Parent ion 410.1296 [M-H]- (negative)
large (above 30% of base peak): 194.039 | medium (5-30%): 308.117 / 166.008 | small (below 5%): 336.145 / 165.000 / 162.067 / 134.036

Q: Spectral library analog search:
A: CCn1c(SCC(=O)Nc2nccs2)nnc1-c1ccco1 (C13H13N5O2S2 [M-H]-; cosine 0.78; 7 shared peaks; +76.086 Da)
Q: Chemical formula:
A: C20H21N5O3S
Q: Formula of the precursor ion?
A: C20H20N5O3S-
Q: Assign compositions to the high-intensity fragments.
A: 194.039 C8H8N3OS-; 166.008 C6H4N3OS-
Q: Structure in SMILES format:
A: CCn1c(SCC(=O)Nc2cccc(N3CCCC3=O)c2)nnc1-c1ccco1
Q: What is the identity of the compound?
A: 2-{[4-ethyl-5-(furan-2-yl)-4H-1,2,4-triazol-3-yl]sulfanyl}-N-[3-(2-oxopyrrolidin-1-yl)phenyl]acetamide
Q: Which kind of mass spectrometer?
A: Bruker timsTOF Pro 2
Q: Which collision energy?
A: 40 eV
Q: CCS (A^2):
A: 197.5
